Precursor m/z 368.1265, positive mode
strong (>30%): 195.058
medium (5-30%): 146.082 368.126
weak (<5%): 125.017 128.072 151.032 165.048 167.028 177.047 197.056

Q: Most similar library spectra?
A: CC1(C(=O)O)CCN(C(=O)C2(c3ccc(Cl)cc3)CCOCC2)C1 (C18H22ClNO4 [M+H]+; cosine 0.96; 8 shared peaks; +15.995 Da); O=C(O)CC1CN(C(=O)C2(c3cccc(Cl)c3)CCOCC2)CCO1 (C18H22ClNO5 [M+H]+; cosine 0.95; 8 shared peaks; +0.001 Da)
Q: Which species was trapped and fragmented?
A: [M+H]+
Q: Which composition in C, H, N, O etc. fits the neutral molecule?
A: C18H22ClNO5
Q: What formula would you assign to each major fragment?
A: 195.058 C11H12ClO+; 165.048 C10H10Cl+; 146.082 C6H12NO3+; 128.072 C6H10NO2+
Q: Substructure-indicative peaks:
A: 125.017 = chlorobenzyl
Q: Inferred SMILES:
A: O=C(O)CC1CN(C(=O)C2(c3ccc(Cl)cc3)CCOCC2)CCO1
Q: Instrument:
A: Bruker timsTOF Pro 2
Q: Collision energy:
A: 20 eV
Q: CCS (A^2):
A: 181.7
